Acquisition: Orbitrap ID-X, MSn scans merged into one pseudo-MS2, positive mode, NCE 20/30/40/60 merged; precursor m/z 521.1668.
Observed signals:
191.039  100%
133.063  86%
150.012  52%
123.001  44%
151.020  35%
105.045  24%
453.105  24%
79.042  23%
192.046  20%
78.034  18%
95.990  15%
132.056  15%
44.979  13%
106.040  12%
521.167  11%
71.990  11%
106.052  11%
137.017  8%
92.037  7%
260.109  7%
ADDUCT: [M+H]+
PRECURSOR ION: C27H29N4O3S2+
FRAGMENTS: 453.105 C22H21N4O3S2+; 192.046 C8H8N4S+; 191.039 C8H7N4S+; 79.042 C5H5N+; 78.034 C5H4N+
FORMULA: C27H28N4O3S2
RDBE: 16
SMILES: CS(=O)(=O)c1ccc(-c2ccc(OCc3nnc(SC4CCCC4)n3-c3cccnc3)cc2C)cc1
